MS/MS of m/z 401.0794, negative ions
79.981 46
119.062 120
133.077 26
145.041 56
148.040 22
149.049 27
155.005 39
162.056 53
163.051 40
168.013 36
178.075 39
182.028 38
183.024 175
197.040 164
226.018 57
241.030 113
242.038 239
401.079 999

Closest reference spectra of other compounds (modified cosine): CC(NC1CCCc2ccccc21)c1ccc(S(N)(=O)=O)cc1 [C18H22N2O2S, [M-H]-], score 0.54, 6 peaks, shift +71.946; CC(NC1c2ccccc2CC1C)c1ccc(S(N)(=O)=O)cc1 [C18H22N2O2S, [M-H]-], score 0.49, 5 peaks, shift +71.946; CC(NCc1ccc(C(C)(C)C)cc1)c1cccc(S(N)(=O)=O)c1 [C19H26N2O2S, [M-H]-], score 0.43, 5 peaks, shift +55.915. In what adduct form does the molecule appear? [M-H]-. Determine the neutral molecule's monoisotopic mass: 402.0861. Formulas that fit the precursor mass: C12H20F5O7P (0.0 ppm), C19H15FN2O7 (+0.9 ppm), C17H17F3N2O4S (+1.4 ppm), C9H21F3N4O6S2 (+3.0 ppm); 224 CHNOPSFCl formulas within 10 ppm. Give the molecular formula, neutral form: C17H17F3N2O4S. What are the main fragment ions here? 226.018 C9H8NO4S-; 183.024 C7H7N2O2S-; 182.028 C8H8NO2S-; 162.056 C9H8NO2-; 79.981 H2NO2S-. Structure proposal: O=C(OC)c1cc(S(N)(=O)=O)ccc1N(C)Cc1ccccc1C(F)(F)F. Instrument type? Bruker timsTOF Pro 2. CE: 20/40/60 eV combined. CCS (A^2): 195.0.
